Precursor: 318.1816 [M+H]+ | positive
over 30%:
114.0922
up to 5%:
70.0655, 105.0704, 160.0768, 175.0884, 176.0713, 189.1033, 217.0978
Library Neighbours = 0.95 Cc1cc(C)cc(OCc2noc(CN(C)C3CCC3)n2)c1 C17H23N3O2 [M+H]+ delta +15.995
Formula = C17H23N3O3
Precursor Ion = C17H24N3O3+
Smiles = Cc1cc(C)cc(OCc2noc(CN(CCO)C3CC3)n2)c1
Instrument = Bruker timsTOF Pro 2
Collision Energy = 20/40/60 eV combined
Ccs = 171.6
